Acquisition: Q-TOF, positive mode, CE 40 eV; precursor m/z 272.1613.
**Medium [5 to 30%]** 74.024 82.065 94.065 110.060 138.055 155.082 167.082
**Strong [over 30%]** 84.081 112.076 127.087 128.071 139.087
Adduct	[M+H]+
Formula	C12H21N3O4
Smiles	CC(C)N(CC(=O)O)C(=O)C1CCCN(C(N)=O)C1
